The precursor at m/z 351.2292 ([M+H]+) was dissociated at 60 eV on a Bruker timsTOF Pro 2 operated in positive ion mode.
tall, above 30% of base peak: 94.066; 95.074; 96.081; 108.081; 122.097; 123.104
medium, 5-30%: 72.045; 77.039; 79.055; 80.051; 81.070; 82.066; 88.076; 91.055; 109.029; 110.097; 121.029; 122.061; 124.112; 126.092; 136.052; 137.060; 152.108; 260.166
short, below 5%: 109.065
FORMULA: C19H30N2O4
RDBE: 6
SMILES: CN(C)C(=O)CC1(O)CCCN(CCOc2ccccc2OCC)C1
